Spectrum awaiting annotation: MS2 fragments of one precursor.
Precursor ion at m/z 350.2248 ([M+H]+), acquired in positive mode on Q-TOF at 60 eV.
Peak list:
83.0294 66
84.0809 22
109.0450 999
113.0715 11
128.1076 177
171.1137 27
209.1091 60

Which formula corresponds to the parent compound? C19H28FN3O2. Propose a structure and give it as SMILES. CC(CN1CCOCC1)NC(=O)N(Cc1ccccc1F)C1CCC1. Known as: 1-cyclobutyl-1-[(2-fluorophenyl)methyl]-3-[1-(morpholin-4-yl)propan-2-yl]urea.
